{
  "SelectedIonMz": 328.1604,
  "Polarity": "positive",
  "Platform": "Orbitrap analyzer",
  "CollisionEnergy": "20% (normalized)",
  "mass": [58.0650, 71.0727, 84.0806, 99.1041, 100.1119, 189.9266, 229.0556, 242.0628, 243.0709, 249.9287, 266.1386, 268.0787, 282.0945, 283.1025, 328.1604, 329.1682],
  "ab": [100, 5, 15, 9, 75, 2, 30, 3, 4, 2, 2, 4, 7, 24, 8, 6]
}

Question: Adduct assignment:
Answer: [M]+
Question: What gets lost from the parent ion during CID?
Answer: C2H7N (dimethylamine or ethylamine) to 283.1025
Question: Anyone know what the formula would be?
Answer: C19H24N2OS
Question: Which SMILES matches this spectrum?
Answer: COc1ccc2c(c1)N(CC(C)CN(C)C)c1ccccc1S2
Question: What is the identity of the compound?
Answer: Levomepromazine
